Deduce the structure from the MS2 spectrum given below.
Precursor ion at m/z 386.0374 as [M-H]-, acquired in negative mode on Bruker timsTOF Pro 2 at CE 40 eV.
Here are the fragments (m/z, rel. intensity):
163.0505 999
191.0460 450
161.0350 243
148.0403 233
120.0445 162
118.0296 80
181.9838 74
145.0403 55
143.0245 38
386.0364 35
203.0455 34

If [M-H]- is correct, the neutral compound is 386.0374 + 1.0073 = 387.0447 Da.
Q: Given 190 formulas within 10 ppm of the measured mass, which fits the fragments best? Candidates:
C11H13F4N5O2S2 0.0 ppm, 100%
C15H8F2N7O2P +0.4 ppm, 100%
C18H14ClN3O3S +0.6 ppm, 100%
C15H9N5O8 -1.1 ppm, 100%
Tied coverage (C18H14ClN3O3S / C15H9N5O8). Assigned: C18H14ClN3O3S | +0.6 ppm | RDBE 13
Observed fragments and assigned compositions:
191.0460 C9H7N2O3-, loss of C9H6ClNS
163.0505 C8H7N2O2-, loss of C10H6ClNOS
161.0350 C8H5N2O2-, loss of C10H8ClNOS
148.0403 C8H6NO2-, loss of C10H7ClN2OS
120.0445 C7H6NO-, loss of C11H7ClN2O2S
These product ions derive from O=C1COc2ccc(C(=O)NCCc3nc4cc(Cl)ccc4s3)cc2N1, molecular formula C18H14ClN3O3S.
